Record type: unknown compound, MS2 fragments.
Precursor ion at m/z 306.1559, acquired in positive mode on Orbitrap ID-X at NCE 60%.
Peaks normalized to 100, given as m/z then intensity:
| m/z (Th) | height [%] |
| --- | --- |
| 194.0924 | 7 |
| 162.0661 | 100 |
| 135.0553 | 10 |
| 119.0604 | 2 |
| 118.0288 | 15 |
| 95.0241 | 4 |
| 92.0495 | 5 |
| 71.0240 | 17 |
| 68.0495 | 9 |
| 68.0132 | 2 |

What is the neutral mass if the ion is [M+H]+? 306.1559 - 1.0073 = 305.1486 Da.
Tolerance 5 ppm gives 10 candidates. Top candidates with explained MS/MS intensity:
C12H21F2N5S +0.2 ppm, 10%
C14H19N5O3 -0.5 ppm, 100%
C9H20ClN9O +2.3 ppm, 26%
C13H23NO7 +3.8 ppm, 7%
C11H20FN5O4 -4.3 ppm, 22%
We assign C14H19N5O3, which fits the MS/MS peaks best (-0.5 ppm; RDBE = 8).
Working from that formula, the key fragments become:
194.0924 C9H12N3O2+, loss of C5H8N2O
162.0661 C8H8N3O+, loss of C6H12N2O2
135.0553 C7H7N2O+, loss of C7H13N3O2
118.0288 C7H4NO+, loss of C7H16N4O2
95.0241 C4H3N2O+, loss of C10H17N3O2
71.0240 C2H3N2O+, loss of C12H17N3O2
68.0495 C4H6N+, loss of C10H14N4O3
Substructure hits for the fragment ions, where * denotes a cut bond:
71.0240 *c1nnc(*)o1
ID: CCOc1cc(N2CC(OC)CC2c2nnc(C)o2)ncn1  FORMULA: C14H19N5O3
Can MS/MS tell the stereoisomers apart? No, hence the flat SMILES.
